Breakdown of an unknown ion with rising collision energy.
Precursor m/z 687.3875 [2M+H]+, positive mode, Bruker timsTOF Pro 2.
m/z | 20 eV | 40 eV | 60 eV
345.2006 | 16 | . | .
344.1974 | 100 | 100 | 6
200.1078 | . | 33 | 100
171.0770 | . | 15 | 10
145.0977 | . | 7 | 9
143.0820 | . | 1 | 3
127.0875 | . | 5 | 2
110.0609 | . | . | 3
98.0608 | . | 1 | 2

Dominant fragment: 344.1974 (C19H26N3O3+) at low energy, 200.1078 (C13H14NO+) at high energy.
FRAGMENTS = 344.1974 C19H26N3O3+; 200.1078 C13H14NO+; 171.0770 C7H11N2O3+
FORMULA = C19H25N3O3
SMILES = CC(C)(C)c1ccc2cc(C(=O)N3CCC(O)(C(N)=O)CC3)[nH]c2c1
